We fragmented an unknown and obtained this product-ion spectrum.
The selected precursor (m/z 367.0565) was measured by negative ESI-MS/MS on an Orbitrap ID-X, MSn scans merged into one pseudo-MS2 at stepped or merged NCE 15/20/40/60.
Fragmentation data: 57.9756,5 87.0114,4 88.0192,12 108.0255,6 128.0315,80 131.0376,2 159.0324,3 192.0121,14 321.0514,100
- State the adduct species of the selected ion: [M+HCOO]-
- Write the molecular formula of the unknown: C15H12F2N2O2S
- Annotated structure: Fc1cc(F)cc(NC(=S)NCc2ccc3c(c2)OCO3)c1
- What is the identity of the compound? N-(1,3-benzodioxol-5-ylmethyl)-N'-(3,5-difluorophenyl)thiourea
